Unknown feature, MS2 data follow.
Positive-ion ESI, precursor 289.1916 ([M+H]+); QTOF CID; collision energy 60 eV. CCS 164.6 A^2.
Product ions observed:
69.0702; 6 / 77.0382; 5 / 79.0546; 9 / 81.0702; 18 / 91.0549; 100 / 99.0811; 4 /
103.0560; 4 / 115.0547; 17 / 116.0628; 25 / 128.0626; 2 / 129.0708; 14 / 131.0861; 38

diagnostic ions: 91.0549 = benzyl/tropylium, 77.0382 = phenyl
formula: C17H24N2O2
smiles: CC(NC(=O)NC1(C)Cc2ccccc2C1)C1CCOC1
